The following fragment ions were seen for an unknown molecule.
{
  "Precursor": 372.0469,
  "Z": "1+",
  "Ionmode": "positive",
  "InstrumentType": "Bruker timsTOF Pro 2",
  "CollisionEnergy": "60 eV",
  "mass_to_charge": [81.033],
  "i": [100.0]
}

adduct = [M+H]+
formula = C16H15ClFNO4S
rdbe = 9
smiles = O=C(c1c(F)cccc1Cl)N(Cc1ccco1)C1CCS(=O)(=O)C1
name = 2-chloro-N-(1,1-dioxo-1lambda6-thiolan-3-yl)-6-fluoro-N-[(furan-2-yl)methyl]benzamide
